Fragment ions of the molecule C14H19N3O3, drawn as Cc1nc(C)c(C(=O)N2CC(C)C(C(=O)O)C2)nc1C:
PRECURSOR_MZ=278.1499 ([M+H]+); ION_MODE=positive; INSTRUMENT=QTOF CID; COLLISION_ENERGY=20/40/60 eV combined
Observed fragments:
80.050 : 39 / 112.076 : 10 / 121.076 : 100 / 123.093 : 6 / 149.071 : 35 / 167.082 : 8 / 260.140 : 4 / 278.150 : 66
